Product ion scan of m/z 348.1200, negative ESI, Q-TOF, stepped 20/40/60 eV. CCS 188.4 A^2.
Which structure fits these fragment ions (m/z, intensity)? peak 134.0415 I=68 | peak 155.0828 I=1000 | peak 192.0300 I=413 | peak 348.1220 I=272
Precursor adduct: [M-H]-
Neutral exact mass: 349.1260
Parent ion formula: C17H19FN3O2S-
Assigned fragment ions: 192.0300 C10H7FNS-, 155.0828 C7H11N2O2-
Which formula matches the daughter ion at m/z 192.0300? C10H7FNS-
How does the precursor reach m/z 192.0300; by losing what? C7H12N2O2
Elemental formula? C17H20FN3O2S
IHD? 9
Present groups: amide; benzene ring; thiazole; aryl fluoride
Inferred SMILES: CC(C)NC(=O)CCNC(=O)c1cnc(Cc2ccc(F)cc2)s1
Name: 3-({2-[(4-fluorophenyl)methyl]-1,3-thiazol-5-yl}formamido)-N-(propan-2-yl)propanamide
